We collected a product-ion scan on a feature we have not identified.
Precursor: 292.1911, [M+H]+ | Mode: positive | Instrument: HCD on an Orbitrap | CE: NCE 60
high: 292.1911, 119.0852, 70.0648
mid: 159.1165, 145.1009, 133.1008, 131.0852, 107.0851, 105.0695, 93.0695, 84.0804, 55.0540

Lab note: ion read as [M+H]+, so M = 292.1911 - 1.0073 = 291.1838 Da.
Q: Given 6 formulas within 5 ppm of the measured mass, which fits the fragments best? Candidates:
C10H25N7OS -1.1 ppm, 46%
C17H25NO3 +1.3 ppm, 100%
C11H26N5O2P +4.8 ppm, 53%
Taking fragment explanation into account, C17H25NO3 ranks highest (+1.3 ppm; RDBE 6).
Diagnostic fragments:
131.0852 C10H11+, loss of C7H15NO3
119.0852 C9H11+, loss of C8H15NO3
107.0851 C8H11+, loss of C9H15NO3
105.0695 C8H9+, loss of C9H17NO3
70.0648 C4H8N+, loss of C13H18O3; pyrrolinium (proline/pyrrolidine immonium)
Identity: 2-Oxostenine, C17H25NO3, structure CCC1C2CCCCN3C(=O)CC(C4C(C)C(=O)OC14)C23.
Assigned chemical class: Stemona alkaloids / Stenine-type alkaloids
Producing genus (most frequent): Stemona
